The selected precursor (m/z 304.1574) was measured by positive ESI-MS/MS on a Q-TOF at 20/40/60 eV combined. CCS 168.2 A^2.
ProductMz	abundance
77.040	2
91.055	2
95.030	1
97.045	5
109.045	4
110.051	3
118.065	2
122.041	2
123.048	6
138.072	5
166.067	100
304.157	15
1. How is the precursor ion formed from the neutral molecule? [M+H]+
2. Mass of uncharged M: 303.1495
3. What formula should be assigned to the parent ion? C15H19FN5O+
4. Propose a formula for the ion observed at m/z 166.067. C9H9FNO+
5. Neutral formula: C15H18FN5O
6. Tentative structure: C1CC1n1c(C)nnc1NC(=O)c1ccc(N(C)C)cc1F
